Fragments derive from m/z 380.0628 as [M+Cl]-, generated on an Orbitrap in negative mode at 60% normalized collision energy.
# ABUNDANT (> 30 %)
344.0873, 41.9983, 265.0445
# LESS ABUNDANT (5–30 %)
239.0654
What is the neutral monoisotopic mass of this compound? 345.0936. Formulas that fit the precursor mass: C20H15N3OS (-0.5 ppm), C15H15F4N3S (+3.2 ppm), C13H17F5NO2P (+4.9 ppm); 43 CHNOPSFCl formulas within 5 ppm. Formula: C20H15N3OS. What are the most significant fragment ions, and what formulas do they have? 344.0873 C20H14N3OS-, 265.0445 C15H9N2OS-, 239.0654 C14H11N2S-, 41.9983 CNO-. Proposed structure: c1cc(NC(=O)c2cccnc2)ccc1-c1nc2ccc(C)cc2s1. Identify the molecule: N-[4-(6-methyl-1,3-benzothiazol-2-yl)phenyl]pyridine-3-carboxamide.
